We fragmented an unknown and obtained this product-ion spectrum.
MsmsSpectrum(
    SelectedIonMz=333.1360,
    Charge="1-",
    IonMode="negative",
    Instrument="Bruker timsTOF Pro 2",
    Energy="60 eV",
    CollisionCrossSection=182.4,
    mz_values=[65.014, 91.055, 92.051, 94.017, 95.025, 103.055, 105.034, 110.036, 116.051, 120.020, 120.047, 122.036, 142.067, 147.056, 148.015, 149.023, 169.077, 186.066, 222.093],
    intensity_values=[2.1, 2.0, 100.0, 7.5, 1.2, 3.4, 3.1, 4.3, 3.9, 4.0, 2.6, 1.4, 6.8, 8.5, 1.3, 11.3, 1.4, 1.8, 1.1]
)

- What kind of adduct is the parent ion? [M-H]-
- Formula: C19H18N4O2
- Which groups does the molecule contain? amide; benzene ring; pyrazole
- Best-matching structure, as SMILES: O=C(NC(Cc1ccccc1)C(=O)Nc1ccccc1)c1cc[nH]n1
